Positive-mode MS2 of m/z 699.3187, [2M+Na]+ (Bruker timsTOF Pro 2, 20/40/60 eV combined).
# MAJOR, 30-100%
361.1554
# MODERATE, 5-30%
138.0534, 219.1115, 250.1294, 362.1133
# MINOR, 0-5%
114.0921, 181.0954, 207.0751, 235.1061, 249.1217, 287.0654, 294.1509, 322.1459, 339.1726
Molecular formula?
C17H23FN2O4
Precursor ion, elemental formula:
C34H46F2N4NaO8+
Major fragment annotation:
181.0954 C7H14N2NaO2+; 138.0534 C5H9NNaO2+
Elucidated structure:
COCC1(C(N)=O)CCCN1C(=O)C(C)(C)Oc1ccc(F)cc1
What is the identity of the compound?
1-[2-(4-fluorophenoxy)-2-methylpropanoyl]-2-(methoxymethyl)pyrrolidine-2-carboxamide
